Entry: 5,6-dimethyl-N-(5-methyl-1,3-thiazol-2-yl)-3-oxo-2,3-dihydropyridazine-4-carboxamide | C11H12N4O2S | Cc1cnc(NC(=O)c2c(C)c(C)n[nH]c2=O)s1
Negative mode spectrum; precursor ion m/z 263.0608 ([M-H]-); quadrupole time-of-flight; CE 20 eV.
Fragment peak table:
113.0187/34 [C4H5N2S-]  123.0566/69 [C6H7N2O-]  149.0348/8 [C7H5N2O2-]  229.0721/5  263.0611/100 [C11H11N4O2S-]
